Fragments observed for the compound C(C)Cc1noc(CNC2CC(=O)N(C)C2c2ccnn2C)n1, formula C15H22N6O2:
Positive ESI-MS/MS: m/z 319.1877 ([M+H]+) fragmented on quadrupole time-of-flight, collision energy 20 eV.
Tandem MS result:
strong (>30%): 207.125 288.146
medium (5-30%): 95.061 176.083 178.098 319.188
weak (<5%): 164.083 237.135
